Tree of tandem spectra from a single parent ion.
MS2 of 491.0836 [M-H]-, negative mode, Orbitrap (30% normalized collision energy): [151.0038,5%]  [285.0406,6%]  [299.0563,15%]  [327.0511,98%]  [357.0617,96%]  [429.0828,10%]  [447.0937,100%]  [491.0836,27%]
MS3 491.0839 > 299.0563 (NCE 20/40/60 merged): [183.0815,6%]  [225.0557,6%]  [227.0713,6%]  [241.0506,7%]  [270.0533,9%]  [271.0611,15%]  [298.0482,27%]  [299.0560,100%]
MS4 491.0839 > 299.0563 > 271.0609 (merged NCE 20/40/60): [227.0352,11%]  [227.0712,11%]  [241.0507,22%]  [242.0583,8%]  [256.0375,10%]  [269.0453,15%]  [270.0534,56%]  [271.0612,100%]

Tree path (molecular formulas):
C22H19O13- -(C6H8O7)-> C16H11O6- -(CO)-> C15H11O5-
Q: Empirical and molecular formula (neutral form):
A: C22H20O13
Q: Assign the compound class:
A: Benzenoids > Anthracenes
Q: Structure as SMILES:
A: Cc1c(C(=O)O)c(O)cc2c1C(=O)c1c(O)c(C3OC(CO)C(O)C(O)C3O)c(O)c(O)c1C2=O
Q: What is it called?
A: Carminic acid
